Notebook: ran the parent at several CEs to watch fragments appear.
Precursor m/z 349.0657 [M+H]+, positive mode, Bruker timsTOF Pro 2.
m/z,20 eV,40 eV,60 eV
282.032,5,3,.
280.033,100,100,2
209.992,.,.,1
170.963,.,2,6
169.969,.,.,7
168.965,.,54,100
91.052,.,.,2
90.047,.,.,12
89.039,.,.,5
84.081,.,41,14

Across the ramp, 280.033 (C13H15BrNO+) is the base peak at the low end and 168.965 (C7H6Br+) at the high end.
Question: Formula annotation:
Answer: C15H17BrN4O
Question: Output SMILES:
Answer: O=C(Cc1ccccc1Br)N1CCCC1Cn1ccnn1
